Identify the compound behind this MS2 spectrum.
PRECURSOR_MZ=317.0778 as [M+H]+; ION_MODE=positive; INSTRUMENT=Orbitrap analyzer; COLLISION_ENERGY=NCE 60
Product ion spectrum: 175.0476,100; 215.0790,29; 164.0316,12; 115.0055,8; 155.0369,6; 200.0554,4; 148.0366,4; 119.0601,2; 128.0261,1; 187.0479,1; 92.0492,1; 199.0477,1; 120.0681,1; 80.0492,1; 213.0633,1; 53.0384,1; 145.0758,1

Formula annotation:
C13H12ClF3N4
Annotation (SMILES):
FC(F)(F)c1ccc(N2CC(Cn3cc(Cl)cn3)C2)nc1
